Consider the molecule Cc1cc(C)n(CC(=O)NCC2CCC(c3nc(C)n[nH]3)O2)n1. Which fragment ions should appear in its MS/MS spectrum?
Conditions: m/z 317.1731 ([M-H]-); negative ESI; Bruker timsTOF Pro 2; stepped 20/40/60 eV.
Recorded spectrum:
317.1732|100, 122.0720|68, 181.1096|44, 194.0936|7, 299.1640|5, 121.0642|4, 163.0984|2
CCS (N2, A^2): 179.5
